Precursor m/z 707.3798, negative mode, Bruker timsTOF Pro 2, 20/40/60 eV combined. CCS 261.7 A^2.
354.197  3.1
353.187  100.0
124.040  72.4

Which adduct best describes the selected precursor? [2M-H]-
Top-ranked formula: C21H26N2O3
Translate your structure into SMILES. Cc1ccc(C2CCCCN2C(=O)CCn2c(C)cc(O)cc2=O)cc1
